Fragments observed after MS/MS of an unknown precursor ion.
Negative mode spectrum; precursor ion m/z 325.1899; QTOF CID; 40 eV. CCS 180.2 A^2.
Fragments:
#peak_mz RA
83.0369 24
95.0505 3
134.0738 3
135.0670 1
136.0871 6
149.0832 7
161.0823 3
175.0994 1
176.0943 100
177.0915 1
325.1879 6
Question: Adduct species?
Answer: [M-H]-
Question: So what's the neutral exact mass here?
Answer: 326.1967
Question: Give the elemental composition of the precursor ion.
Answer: C16H21N8-
Question: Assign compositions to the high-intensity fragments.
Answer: 176.0943 C8H10N5-; 161.0823 C8H9N4-; 149.0832 C7H9N4-; 136.0871 C7H10N3-; 134.0738 C7H8N3-; 95.0505 C4H5N3-
Question: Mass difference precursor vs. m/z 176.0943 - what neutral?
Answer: C8H11N3
Question: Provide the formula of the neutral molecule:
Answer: C16H22N8
Question: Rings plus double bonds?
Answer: 10
Question: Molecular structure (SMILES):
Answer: n1cnn2c(N3CCCC(c4n[nH]c(C)n4)C3)cc(C(C)C)nc12
